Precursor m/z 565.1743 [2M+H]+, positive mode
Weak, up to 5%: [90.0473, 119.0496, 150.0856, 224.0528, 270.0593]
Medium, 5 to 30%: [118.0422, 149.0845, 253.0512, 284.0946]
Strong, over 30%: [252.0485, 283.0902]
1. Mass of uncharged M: 282.0827
2. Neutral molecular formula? C16H14N2OS
3. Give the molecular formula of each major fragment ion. 283.0902 C16H15N2OS+; 252.0485 C15H10NOS+; 90.0473 C7H6+
4. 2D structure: CNC(=O)c1cccc(CSc2cccc(C#N)c2)c1
5. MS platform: Bruker timsTOF Pro 2
6. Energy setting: stepped 20/40/60 eV
7. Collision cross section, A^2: 216.6
